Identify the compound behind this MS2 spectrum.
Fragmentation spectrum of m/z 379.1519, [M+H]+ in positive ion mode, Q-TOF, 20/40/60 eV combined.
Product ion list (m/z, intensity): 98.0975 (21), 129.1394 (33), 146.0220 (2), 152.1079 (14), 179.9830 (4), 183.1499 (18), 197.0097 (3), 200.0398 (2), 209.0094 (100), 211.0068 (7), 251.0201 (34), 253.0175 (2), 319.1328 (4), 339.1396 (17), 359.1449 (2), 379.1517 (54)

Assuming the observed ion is [M+H]+, M is 379.1519 - 1.0073 = 378.1446 Da.
Accurate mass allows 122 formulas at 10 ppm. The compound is C16H22ClF3N4O (+3.2 ppm, 6 rings plus double bonds).
Observed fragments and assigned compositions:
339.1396 C16H21ClFN4O+, loss of F2H2
319.1328 C16H20ClN4O+, loss of F3H3
251.0201 C9H7ClF3N2O+, loss of C7H16N2
209.0094 C7H5ClF3N2+, loss of C9H18N2O
183.1499 C10H19N2O+, loss of C6H4ClF3N2
179.9830 C6H2ClF3N+, loss of C10H21N3O
152.1079 C9H14NO+, loss of C7H9ClF3N3
129.1394 C7H17N2+, loss of C9H6ClF3N2O
98.0975 C6H12N+, loss of C10H11ClF3N3O
Annotation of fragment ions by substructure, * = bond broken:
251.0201 *C(=O)CCNc1ncc(C(F)(F)F)cc1Cl
209.0094 *CNc1ncc(C(F)(F)F)cc1Cl
183.1499 *CCC(=O)N1CCCC(CNC)C1
179.9830 *c1ncc(C(F)(F)F)cc1Cl
Top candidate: 3-{[3-chloro-5-(trifluoromethyl)pyridin-2-yl]amino}-1-{3-[(methylamino)methyl]piperidin-1-yl}propan-1-one, C16H22ClF3N4O, SMILES CNCC1CCCN(C(=O)CCNc2ncc(C(F)(F)F)cc2Cl)C1
